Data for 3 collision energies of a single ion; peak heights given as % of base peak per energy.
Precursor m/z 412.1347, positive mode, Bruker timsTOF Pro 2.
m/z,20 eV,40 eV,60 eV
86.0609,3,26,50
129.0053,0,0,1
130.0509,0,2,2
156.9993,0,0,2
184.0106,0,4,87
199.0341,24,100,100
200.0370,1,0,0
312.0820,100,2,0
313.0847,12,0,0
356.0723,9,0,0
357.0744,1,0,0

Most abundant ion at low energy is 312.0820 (C13H15FN3O3S+); at high energy it is 199.0341 (C8H8FN2OS+).
ADDUCT	[M+H]+
FRAGMENTS	312.0820 C13H15FN3O3S+; 199.0341 C8H8FN2OS+; 184.0106 C7H5FN2OS+; 86.0609 C4H8NO+
FORMULA	C18H22FN3O5S
SMILES	COc1cc(F)cc2sc(NC(=O)C3COCCN3C(=O)OC(C)(C)C)nc12
